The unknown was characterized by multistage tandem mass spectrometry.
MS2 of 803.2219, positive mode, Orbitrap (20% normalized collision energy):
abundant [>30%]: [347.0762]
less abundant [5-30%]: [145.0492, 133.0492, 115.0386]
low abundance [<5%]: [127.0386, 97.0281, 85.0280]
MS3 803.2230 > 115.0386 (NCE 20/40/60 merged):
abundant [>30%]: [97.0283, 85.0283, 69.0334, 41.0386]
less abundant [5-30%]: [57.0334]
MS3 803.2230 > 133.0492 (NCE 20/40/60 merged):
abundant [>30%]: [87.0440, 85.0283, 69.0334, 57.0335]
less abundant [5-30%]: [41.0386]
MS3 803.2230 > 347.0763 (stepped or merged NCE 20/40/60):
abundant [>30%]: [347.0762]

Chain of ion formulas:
C34H43O22+ -(C29H36O19)-> C5H7O3+
C34H43O22+ -(C29H34O18)-> C5H9O4+
C34H43O22+ -(C17H28O14)-> C17H15O8+
1. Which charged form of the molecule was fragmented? [M+H]+
2. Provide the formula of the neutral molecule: C34H42O22
3. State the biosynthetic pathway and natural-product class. Shikimates and Phenylpropanoids > Flavonoids
4. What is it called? 3-O-[b-D-Apiofuranosyl-(1-2)-[b-D-glucopyranosyl-(
5. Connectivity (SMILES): COc1cc(-c2oc3cc(O)c(OC)c(O)c3c(=O)c2OC2OC(COC3OC(CO)C(O)C(O)C3O)C(O)C(O)C2OC2OCC(O)(CO)C2O)ccc1O
